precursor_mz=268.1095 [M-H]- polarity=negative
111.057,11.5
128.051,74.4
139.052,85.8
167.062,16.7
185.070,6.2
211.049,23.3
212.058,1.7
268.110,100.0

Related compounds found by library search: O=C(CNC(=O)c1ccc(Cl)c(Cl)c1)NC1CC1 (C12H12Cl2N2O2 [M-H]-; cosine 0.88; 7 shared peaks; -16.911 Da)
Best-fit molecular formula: C15H15N3O2
What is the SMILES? C=CCNC(=O)CNC(=O)c1ccnc2ccccc12
Which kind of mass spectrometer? Bruker timsTOF Pro 2
Collision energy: 20/40/60 eV combined
CCS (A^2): 174.4
